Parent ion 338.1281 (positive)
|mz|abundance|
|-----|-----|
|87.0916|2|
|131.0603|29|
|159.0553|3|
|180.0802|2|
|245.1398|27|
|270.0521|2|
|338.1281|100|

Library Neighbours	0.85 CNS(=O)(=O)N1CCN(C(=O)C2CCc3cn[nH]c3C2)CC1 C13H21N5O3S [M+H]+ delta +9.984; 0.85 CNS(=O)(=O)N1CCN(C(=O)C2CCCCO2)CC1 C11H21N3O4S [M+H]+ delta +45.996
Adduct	[M+H]+
Neutral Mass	337.1209
Candidate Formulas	C14H19N5O3S (-0.1 ppm), C11H23ClF3N3OS (+1.7 ppm), C9H22F2N3O6P (-1.8 ppm), C11H17F2N5O5 (+3.1 ppm), C13H23NO7S (+3.9 ppm); 29 CHNOPSFCl formulas within 5 ppm
Formula	C14H19N5O3S
Precursor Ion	C14H20N5O3S+
Fragments	245.1398 C13H17N4O+; 131.0603 C8H7N2+
Smiles	S(=O)(=O)(NC)N1CCN(C(=O)Cc2c[nH]c3ncccc23)CC1
Instrument	Orbitrap ID-X
Collision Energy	NCE 15%
